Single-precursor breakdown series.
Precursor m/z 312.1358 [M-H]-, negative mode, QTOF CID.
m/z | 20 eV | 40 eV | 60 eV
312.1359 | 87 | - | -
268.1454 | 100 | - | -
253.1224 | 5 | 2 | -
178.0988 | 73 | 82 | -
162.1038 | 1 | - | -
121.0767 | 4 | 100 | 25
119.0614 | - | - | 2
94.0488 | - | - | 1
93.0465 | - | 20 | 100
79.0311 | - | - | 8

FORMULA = C17H19N3O3
SMILES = CC(C)c1ncncc1C(=O)N(C)Cc1ccc(C(=O)O)cc1
